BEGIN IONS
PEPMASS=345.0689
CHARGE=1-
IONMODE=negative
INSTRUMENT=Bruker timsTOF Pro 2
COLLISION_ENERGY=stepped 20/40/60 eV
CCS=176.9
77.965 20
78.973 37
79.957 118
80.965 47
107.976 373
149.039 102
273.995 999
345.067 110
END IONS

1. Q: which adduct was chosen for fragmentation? [M-H]-
2. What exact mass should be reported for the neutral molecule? 346.0754
3. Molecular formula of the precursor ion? C14H18ClN2O4S-
4. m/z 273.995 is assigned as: C10H9ClNO4S-
5. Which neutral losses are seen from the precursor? C4H9N (pyrrolidine) to 273.995
6. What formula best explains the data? C14H19ClN2O4S
7. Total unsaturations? 6
8. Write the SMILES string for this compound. O=C(O)C(CNS(=O)(=O)N1CCCC1)Cc1ccccc1Cl
